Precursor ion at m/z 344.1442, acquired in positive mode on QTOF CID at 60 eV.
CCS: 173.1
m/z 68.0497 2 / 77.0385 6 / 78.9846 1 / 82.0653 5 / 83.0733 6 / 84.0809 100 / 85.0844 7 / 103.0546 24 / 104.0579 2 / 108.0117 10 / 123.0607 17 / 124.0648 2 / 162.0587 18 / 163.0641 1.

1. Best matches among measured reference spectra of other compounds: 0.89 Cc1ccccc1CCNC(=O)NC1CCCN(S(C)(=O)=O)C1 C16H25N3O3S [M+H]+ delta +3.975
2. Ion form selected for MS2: [M+H]+
3. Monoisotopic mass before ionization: 343.1366
4. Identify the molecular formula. C15H22FN3O3S
5. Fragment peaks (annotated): 162.0587 C6H12NO2S+, 123.0607 C8H8F+, 108.0117 C2H6NO2S+, 103.0546 C8H7+, 84.0809 C5H10N+, 83.0733 C5H9N+, 82.0653 C5H8N+, 77.0385 C6H5+
6. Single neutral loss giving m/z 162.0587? C9H11FN2O
7. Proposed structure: CS(=O)(=O)N1CCCC(NC(=O)NCCc2ccc(F)cc2)C1
8. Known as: 1-[2-(4-fluorophenyl)ethyl]-3-(1-methanesulfonylpiperidin-3-yl)urea
